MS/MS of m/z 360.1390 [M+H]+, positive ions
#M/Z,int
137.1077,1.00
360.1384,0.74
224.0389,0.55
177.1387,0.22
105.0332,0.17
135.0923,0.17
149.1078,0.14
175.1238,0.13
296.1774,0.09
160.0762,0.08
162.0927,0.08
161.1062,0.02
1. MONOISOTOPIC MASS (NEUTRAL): 359.1304
2. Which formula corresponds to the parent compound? C18H21N3O3S
3. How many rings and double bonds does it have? 10
4. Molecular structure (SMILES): CCN(Cc1ccccn1)S(=O)(=O)C1CN(C(=O)c2ccccc2)C1
5. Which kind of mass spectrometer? Bruker timsTOF Pro 2
6. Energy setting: 20 eV
7. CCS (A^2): 177.1
